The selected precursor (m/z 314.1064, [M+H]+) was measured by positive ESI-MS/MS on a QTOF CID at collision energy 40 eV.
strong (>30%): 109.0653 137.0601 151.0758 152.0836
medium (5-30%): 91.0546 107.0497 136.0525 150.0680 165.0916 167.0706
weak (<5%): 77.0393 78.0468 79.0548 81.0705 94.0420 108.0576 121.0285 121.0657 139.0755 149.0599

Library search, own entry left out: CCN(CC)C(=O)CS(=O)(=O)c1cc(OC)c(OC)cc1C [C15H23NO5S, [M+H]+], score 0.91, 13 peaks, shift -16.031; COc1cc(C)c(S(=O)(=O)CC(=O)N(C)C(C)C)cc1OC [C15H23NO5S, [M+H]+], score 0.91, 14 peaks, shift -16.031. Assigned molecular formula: C14H19NO5S. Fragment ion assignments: 152.0836 C9H12O2+; 151.0758 C9H11O2+; 137.0601 C8H9O2+. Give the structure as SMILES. COc1cc(C)c(S(=O)(=O)CC(=O)NC2CC2)cc1OC. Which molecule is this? N-cyclopropyl-2-(4,5-dimethoxy-2-methylbenzenesulfonyl)acetamide.
